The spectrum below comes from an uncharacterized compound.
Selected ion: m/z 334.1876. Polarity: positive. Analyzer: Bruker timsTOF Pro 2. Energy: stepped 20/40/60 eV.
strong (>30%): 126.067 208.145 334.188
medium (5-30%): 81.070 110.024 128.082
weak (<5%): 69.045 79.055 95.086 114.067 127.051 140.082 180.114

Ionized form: [M+H]+
Empirical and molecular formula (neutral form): C16H23N5O3
Can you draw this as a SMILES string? Cc1conc1C(=O)NC1CCCCC1Cc1nn(C)c(=O)n1C
